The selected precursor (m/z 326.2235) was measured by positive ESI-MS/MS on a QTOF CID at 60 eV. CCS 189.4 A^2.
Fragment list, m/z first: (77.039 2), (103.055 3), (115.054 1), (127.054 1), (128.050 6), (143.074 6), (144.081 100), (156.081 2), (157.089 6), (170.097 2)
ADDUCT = [M+H]+
NEUTRAL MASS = 325.2154
DIAGNOSTIC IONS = 77.039 = phenyl
FORMULA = C20H27N3O
RDBE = 9
NAME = 2,2-dimethyl-1-{4-[(2-methylquinolin-4-yl)methyl]piperazin-1-yl}propan-1-one
SMILES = Cc1cc(CN2CCN(C(=O)C(C)(C)C)CC2)c2ccccc2n1
